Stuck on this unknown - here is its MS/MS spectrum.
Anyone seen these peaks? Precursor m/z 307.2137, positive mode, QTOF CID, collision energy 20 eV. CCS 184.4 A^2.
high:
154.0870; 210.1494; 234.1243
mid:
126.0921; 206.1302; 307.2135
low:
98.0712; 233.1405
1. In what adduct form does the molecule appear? [M+H]+
2. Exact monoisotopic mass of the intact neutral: 306.2056
3. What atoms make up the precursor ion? C16H27N4O2+
4. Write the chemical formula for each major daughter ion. 234.1243 C12H16N3O2+; 210.1494 C12H20NO2+; 206.1302 C11H16N3O+; 154.0870 C8H12NO2+; 126.0921 C7H12NO+
5. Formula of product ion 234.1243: C12H16N3O2+
6. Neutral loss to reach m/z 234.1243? C4H11N
7. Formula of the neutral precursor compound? C16H26N4O2
8. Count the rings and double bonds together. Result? 6
9. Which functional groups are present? amide; pyrazole
10. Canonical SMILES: Cn1cc(NC(=O)C2(CC(=O)NC(C)(C)C)CCCC2)cn1
